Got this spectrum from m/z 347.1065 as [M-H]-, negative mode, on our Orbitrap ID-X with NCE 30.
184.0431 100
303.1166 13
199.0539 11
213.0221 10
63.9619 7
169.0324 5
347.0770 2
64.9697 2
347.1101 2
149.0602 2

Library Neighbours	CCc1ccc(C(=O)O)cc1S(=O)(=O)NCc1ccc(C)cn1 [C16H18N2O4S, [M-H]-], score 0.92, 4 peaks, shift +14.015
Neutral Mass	348.1144
Candidate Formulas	C17H20N2O4S (-1.7 ppm), C13H23ClF2O6 (-3.9 ppm), C21H12N6 (+4.1 ppm); 47 CHNOPSFCl formulas within 5 ppm
Formula	C17H20N2O4S
Fragments	303.1166 C16H19N2O2S-; 199.0539 C8H11N2O2S-; 184.0431 C8H10NO2S-
Neutral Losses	CO2 (carbon dioxide) to 303.1166
Groups	carboxylic acid; sulfonamide; benzene ring; pyridine
Smiles	C(C)c1cccnc1CNS(=O)(=O)c1cc(C(=O)O)cc(C)c1C
